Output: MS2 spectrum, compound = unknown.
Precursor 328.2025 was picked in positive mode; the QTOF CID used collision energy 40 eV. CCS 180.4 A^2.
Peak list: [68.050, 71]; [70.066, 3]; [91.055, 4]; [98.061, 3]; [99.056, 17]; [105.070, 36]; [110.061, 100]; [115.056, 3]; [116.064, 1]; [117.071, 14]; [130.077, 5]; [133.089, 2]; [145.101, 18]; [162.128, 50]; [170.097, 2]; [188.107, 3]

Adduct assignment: [M+H]+
Anyone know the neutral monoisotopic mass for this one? 327.1947
Which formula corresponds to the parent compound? C19H25N3O2
Name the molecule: 1-[(3,5-dimethyl-1,2-oxazol-4-yl)methyl]-1-methyl-3-{[1-(2-methylphenyl)cyclopropyl]methyl}urea
SMILES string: Cc1ccccc1C1(CNC(=O)N(C)Cc2c(C)noc2C)CC1
